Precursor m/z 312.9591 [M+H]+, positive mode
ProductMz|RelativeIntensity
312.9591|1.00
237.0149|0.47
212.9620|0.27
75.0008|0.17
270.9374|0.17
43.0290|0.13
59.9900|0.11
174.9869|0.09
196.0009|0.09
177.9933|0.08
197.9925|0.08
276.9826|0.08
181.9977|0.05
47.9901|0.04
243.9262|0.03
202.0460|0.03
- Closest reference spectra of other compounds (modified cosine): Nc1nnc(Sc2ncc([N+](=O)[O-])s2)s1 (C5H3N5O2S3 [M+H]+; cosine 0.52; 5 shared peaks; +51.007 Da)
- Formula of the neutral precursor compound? C8H4ClF3N4S2
- What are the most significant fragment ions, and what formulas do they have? 276.9826 C8H4F3N4S2+; 212.9620 C6H3ClF3NS+; 181.9977 C6H4ClF3N+; 177.9933 C6H3F3NS+
- Losses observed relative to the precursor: ClH (hydrogen chloride) to 276.9826
- Groups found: pyridine; trifluoromethyl; aryl chloride
- Any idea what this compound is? 5-{[3-chloro-5-(trifluoromethyl)-2-pyridinyl]sulfanyl}-1,3,4-thiadiazol-2-amine
- Give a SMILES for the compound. n1nc(Sc2ncc(C(F)(F)F)cc2Cl)sc1N
- Instrument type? Orbitrap ID-X
- Collision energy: stepped or merged NCE 20/45/60
